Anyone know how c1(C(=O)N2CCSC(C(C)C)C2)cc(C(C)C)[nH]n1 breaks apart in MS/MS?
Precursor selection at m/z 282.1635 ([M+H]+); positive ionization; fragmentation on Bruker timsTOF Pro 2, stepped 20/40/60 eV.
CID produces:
94.0537:52[C5H6N2+] 122.0484:91[C6H6N2O+] 137.0719:999[C7H9N2O+] 146.1004:52[C7H16NS+] 282.1639:439[C14H24N3OS+]
Ion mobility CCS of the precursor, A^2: 167.5
